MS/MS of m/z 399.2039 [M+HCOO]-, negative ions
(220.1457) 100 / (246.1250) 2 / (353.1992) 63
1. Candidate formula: C20H26N4O2
2. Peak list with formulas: 353.1992 C20H25N4O2-; 220.1457 C12H18N3O-
3. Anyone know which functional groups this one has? amide; tertiary amine; urea; benzene ring
4. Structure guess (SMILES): CN(C)CC(NC(=O)CNC(=O)NCc1ccccc1)c1ccccc1
5. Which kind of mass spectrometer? Bruker timsTOF Pro 2
6. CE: 20 eV
7. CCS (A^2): 199.5
